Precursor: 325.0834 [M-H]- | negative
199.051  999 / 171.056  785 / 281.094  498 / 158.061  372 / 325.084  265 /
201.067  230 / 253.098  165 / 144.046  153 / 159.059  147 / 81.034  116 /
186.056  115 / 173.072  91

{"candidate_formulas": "C17H14N2O5 (+1.2 ppm), C9H18F4N2O4S (-5.1 ppm), C12H20FO7P (-7.3 ppm), C9H16ClF5N4O (-8.0 ppm); 76 CHNOPSFCl formulas within 10 ppm", "formula": "C17H14N2O5", "precursor_ion": "C17H13N2O5-", "fragments": "281.094 C16H13N2O3-; 201.067 C11H9N2O2-; 199.051 C11H7N2O2-; 171.056 C10H7N2O-; 158.061 C10H8NO-", "neutral_losses": "CO2 (carbon dioxide) to 281.094", "smiles": "c12ccccc1C(=O)N(Cc1ccco1)C1(C(=O)O)CCC(=O)N21", "instrument": "Bruker timsTOF Pro 2", "collision_energy": "stepped 20/40/60 eV", "ccs": "173.0"}
